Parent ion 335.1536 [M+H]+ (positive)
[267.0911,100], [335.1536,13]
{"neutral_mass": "334.1463", "candidate_formulas": "C16H22N4O2S (-0.1 ppm), C8H24ClFN8OS (-0.9 ppm), C24H18N2 (-2.0 ppm); 26 CHNOPSFCl formulas within 5 ppm", "formula": "C16H22N4O2S", "smiles": "CCCc1nc(SC2CCCC2)c2c(=O)n(C)c(=O)n(C)c2n1", "name": "5-(cyclopentylthio)-1,3-dimethyl-7-propylpyrimido[4,5-d]pyrimidine-2,4(1H,3H)-dione", "instrument": "Orbitrap ID-X", "collision_energy": "NCE 20"}
